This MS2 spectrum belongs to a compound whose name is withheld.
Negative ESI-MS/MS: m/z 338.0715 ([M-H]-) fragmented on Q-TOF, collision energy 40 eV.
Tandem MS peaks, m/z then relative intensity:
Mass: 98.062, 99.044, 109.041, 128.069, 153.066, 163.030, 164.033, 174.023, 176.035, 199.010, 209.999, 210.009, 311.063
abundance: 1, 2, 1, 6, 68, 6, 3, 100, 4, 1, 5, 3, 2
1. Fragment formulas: 153.066 C7H9N2O2-
2. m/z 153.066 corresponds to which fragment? C7H9N2O2-
3. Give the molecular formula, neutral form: C15H15ClFN3O3
4. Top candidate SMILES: O=C(NCc1nnc(C2CCCOC2)o1)c1ccc(F)cc1Cl
